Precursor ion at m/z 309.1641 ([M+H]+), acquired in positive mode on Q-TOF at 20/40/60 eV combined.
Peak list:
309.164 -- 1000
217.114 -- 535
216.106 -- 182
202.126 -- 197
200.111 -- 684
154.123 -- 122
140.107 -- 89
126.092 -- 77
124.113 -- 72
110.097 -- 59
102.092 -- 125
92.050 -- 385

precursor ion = C16H25N2O2S+
formula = C16H24N2O2S
smiles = CCN1CCOC2(CCS(=O)(=Nc3ccccc3)CC2)C1
